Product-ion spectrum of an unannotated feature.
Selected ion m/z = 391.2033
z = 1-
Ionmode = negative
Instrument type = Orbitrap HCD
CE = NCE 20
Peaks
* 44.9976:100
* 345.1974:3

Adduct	[M+HCOO]-
Formula	C20H27FN2O2
Smiles	O=C(CCC1CCCC1)NCC1CC(=O)N(Cc2ccc(F)cc2)C1
